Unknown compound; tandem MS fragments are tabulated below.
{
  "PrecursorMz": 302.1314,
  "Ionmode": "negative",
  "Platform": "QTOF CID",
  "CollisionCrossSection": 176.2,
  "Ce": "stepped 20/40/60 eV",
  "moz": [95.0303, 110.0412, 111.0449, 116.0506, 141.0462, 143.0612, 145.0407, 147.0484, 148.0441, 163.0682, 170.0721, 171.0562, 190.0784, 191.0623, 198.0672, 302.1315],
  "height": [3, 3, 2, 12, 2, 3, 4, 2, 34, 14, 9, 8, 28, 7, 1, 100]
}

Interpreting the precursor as [M-H]- gives M = 302.1314 + 1.0073, i.e. 303.1387 Da.
My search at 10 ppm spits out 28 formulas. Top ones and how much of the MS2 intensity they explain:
C7H20F2N7O2P +0.9 ppm, 95%
C16H18FN3O2 +1.2 ppm, 100%
C9H15F2N9O +6.3 ppm, 99%
C11H21N5O3S +7.1 ppm, 86%
C14H17F4N3 +9.3 ppm, 86%
Of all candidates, C16H18FN3O2 explains the product ions best (+1.2 ppm, RDBE 9).
Fragment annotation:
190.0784 C10H9FN3-, loss of C6H8O2
171.0562 C10H7N2O-, loss of C6H10FNO
170.0721 C10H8N3-, loss of C6H9FO2
163.0682 C9H8FN2-, loss of C7H9NO2
143.0612 C9H7N2-, loss of C7H10FNO2
95.0303 C6H4F-, loss of C10H13N3O2
Matched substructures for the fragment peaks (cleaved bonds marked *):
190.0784 *Nc1cnn(-c2ccccc2F)c1C
170.0721 *Nc1cnn(-c2ccccc2*)c1C
163.0682 *c1cnn(-c2ccccc2F)c1*
95.0303 *c1ccccc1F
Candidate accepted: Cc1c(NC(=O)C(O)C2CCC2)cnn1-c1ccccc1F, C16H18FN3O2.
A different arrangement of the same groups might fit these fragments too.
